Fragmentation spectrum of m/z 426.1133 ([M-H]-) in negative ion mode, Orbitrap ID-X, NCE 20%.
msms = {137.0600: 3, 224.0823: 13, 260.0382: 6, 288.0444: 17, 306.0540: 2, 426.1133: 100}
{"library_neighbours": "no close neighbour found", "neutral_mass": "427.1202", "candidate_formulas": "C21H21N3O5S (+0.9 ppm), C14H27ClN5O4PS (-1.0 ppm), C10H24ClF2N7O5S (-2.4 ppm), C17H25F3NO4PS (+2.8 ppm), C20H26ClNO5S (-3.4 ppm); 106 CHNOPSFCl formulas within 5 ppm", "formula": "C21H21N3O5S", "smiles": "CCS(=O)(=O)c1ccc(-c2ccc(NC(=O)c3c(OC)cccc3OC)cc2)nn1", "name": "N-(4-(6-(ethylsulfonyl)pyridazin-3-yl)phenyl)-2,6-dimethoxybenzamide"}
